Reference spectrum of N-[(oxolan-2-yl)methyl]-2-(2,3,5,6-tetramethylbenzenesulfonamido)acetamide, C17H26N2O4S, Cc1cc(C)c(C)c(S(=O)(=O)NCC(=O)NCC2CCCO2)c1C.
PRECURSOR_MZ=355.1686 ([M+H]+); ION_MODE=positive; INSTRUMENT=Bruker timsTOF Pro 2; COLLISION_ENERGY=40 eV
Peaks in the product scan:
peak 67.0544 I=32 C5H7+, peak 85.0648 I=151 C5H9O+, peak 91.0543 I=45, peak 105.0701 I=167, peak 117.0704 I=29 C9H9+, peak 118.0780 I=35 C9H10+, peak 131.0859 I=36 C10H11+, peak 133.1017 I=999 C10H13+
